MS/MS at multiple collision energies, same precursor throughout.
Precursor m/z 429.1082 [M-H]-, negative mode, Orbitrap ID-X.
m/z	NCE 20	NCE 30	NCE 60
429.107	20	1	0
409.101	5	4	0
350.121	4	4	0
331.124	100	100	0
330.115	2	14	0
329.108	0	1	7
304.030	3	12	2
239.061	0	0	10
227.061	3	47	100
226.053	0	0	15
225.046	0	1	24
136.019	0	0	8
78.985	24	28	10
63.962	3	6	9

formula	C22H20F2N2O3S
smiles	Cc1ccccc1CN(c1ccc(C(=O)Nc2ccc(F)cc2F)cc1)S(C)(=O)=O
